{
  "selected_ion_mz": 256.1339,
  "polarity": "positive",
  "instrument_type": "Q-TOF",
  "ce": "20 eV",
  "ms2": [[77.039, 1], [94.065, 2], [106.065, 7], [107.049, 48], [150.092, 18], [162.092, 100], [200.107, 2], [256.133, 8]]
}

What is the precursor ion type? [M+H]+. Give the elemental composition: C16H17NO2. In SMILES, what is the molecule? CCC(=O)Nc1cccc(COc2ccccc2)c1.
